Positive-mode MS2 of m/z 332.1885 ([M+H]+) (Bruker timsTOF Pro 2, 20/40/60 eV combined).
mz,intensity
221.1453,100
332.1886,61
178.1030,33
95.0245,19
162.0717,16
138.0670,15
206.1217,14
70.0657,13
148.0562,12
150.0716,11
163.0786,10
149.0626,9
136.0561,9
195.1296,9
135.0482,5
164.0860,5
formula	C17H22FN5O
precursor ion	C17H23FN5O+
fragments	221.1453 C13H18FN2+; 178.1030 C11H13FN+; 95.0245 C4H3N2O+
smiles	n1[nH]ccc1C(=O)NC(C)c1cc(F)ccc1N1CCN(C)CC1
